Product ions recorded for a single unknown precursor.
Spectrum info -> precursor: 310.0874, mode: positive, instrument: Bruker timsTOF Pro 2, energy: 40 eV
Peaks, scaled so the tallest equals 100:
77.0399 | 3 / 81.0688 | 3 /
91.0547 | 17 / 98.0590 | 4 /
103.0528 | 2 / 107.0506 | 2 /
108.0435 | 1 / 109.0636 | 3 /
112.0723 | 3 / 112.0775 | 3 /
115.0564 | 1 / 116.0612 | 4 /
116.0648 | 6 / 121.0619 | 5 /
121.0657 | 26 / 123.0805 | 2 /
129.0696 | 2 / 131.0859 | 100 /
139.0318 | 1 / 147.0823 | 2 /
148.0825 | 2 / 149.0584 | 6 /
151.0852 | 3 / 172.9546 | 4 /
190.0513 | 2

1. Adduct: [M+Na]+
2. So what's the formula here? C16H17NO2S
3. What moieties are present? sulfonamide, benzene ring
4. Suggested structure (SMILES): c1ccccc1S(=O)(=O)NC1CCc2cc(C)ccc21
